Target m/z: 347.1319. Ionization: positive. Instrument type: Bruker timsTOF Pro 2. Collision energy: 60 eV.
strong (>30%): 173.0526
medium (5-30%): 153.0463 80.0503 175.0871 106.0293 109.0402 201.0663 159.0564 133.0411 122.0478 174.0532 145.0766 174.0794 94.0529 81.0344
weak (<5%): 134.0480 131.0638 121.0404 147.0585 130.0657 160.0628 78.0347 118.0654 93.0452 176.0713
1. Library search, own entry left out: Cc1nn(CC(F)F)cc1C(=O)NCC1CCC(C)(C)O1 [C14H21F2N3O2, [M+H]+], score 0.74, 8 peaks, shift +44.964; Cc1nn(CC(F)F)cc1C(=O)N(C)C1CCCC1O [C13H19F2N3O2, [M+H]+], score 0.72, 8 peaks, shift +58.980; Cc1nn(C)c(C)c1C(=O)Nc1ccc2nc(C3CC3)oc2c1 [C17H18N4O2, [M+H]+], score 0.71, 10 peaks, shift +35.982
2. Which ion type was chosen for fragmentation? [M+H]+
3. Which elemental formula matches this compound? C17H16F2N4O2
4. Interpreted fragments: 201.0663 C11H9N2O2+, 175.0871 C10H11N2O+, 173.0526 C7H7F2N2O+, 153.0463 C7H6FN2O+, 122.0478 C6H6N2O+, 109.0402 C5H5N2O+, 106.0293 C6H4NO+, 94.0529 C5H6N2+
5. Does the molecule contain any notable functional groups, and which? amide; benzene ring; pyrazole
6. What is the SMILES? Cc1nn(CC(F)F)cc1C(=O)Nc1ccc2nc(C3CC3)oc2c1
